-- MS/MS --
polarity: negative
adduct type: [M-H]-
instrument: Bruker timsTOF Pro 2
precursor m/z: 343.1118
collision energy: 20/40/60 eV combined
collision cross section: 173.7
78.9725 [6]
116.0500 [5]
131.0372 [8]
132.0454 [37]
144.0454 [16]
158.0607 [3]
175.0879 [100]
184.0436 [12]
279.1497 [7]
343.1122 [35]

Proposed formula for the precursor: C18H19N2O3S-
Looking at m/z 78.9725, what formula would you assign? HNO2S-
The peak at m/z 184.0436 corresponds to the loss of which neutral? C10H9NO
Chemical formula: C18H20N2O3S
double_bond_equivalents: 10
Substructures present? lactam; sulfonamide; benzene ring
Can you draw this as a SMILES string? c1cccc2c1N(CCNS(=O)(=O)Cc1cccc(C)c1)C(=O)C2
